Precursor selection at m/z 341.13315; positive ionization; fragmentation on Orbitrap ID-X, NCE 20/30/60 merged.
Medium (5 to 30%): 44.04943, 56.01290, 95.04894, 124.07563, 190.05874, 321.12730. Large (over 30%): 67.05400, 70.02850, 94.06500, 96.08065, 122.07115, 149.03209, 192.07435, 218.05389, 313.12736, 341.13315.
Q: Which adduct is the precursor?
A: [M+H]+
Q: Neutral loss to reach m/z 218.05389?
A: C6H9N3
Q: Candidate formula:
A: C14H15F3N6O
Q: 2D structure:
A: O=C(C1CCc2n[nH]nc2C1)N1CCn2c(cnc2C(F)(F)F)C1
